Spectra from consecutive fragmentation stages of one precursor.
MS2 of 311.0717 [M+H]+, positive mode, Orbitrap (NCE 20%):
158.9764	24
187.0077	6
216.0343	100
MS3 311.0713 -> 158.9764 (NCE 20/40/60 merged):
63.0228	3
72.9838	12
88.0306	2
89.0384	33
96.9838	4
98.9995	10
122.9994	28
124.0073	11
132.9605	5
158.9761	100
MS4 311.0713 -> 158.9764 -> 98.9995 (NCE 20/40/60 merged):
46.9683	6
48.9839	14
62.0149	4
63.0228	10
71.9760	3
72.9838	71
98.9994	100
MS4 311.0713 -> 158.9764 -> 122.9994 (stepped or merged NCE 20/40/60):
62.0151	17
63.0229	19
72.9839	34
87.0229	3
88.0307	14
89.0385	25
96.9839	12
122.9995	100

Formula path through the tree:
C15H17Cl2N2O+ -(C8H12N2O)-> C7H5Cl2+ -(C2HCl)-> C5H4Cl+
C15H17Cl2N2O+ -(C8H12N2O)-> C7H5Cl2+ -(ClH)-> C7H4Cl+
{"formula": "C15H16Cl2N2O", "smiles": "CC(CNCc1ccc(Cl)c(Cl)c1)Oc1ccccn1"}
